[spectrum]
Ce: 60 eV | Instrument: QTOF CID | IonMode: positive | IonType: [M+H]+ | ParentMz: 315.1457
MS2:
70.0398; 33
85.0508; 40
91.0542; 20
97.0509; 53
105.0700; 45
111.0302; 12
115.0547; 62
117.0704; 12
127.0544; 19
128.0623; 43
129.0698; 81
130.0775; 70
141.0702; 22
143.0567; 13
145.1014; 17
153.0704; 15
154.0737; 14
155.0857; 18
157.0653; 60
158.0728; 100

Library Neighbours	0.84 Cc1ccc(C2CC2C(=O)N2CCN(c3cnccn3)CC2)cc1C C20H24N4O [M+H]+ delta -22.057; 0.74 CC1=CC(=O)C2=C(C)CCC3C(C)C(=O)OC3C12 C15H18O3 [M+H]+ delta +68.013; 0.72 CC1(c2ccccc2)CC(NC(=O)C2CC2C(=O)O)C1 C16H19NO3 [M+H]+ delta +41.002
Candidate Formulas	C16H18N4O3 (+1.7 ppm), C13H19FN4O4 (-1.9 ppm), C8H23ClN8OS (-6.3 ppm); 41 CHNOPSFCl formulas within 10 ppm
Formula	C16H18N4O3
Fragments	157.0653 C11H9O+; 130.0775 C10H10+; 129.0698 C10H9+; 128.0623 C10H8+; 115.0547 C9H7+; 105.0700 C8H9+; 97.0509 C3H5N4+; 85.0508 C2H5N4+
Diagnostic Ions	91.0542 = benzyl/tropylium
Smiles	Cc1ccc(C2CC2C(=O)Nc2ncn(CC(=O)O)n2)cc1C
